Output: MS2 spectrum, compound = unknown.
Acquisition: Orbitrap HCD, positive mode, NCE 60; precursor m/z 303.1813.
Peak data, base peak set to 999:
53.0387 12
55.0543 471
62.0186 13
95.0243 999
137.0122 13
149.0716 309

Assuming [M+H]+, what neutral mass results? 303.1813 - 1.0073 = 302.1740 Da.
Of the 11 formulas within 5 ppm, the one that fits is C16H22N4O2 (-0.8 ppm, RDBE 8).
Sub-formulas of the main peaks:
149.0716 C8H9N2O+, loss of C8H14N2O
95.0243 C4H3N2O+, loss of C12H20N2O
55.0543 C4H7+, loss of C12H16N4O2
Putative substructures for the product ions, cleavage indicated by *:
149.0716 *C(=O)c1cnn(C2CCC2)c1
95.0243 *C(=O)c1cnn(*)c1
55.0543 *C1CCC1
Best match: CN1CC2C(CCCN2C(=O)c2cnn(C3CCC3)c2)C1=O [C16H22N4O2]
